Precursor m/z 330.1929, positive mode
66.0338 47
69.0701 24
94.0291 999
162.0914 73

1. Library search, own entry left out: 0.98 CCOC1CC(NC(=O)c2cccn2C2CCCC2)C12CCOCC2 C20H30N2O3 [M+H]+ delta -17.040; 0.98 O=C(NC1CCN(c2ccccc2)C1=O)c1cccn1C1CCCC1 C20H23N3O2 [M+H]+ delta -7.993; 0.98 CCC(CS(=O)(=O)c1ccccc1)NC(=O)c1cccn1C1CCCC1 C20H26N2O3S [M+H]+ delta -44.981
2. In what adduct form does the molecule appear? [M+H]+
3. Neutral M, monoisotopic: 329.1852
4. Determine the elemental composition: C17H23N5O2
5. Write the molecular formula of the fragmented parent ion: C17H24N5O2+
6. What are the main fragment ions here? 162.0914 C10H12NO+, 94.0291 C5H4NO+, 66.0338 C4H4N+
7. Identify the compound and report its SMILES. O=C(c1cccn1C1CCCC1)N1CCC(O)(Cn2ccnn2)C1
8. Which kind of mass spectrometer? Bruker timsTOF Pro 2
9. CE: 60 eV
10. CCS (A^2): 179.9
